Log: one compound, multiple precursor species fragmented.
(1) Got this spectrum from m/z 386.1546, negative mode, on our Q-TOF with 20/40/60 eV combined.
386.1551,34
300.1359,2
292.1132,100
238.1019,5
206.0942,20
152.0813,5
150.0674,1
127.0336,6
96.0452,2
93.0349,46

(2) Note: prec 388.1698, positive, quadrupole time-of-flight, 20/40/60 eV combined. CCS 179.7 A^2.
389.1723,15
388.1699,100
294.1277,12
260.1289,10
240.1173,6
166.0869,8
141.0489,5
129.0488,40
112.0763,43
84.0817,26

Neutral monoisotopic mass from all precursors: 387.1619 from 386.1546 as [M-H]-, 387.1625 from 388.1698 as [M+H]+.
{"formula": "C20H25N3O3S", "fragments": "from the [M-H]- precursor, 292.1132 C14H18N3O2S-; 238.1019 C11H16N3OS-; 127.0336 C5H7N2S-; 93.0349 C6H5O-", "smiles": "CCc1cnc(NC(=O)C2CCCN(C(=O)CCOc3ccccc3)C2)s1", "name": "N-(5-ethyl-1,3-thiazol-2-yl)-1-(3-phenoxypropanoyl)piperidine-3-carboxamide"}
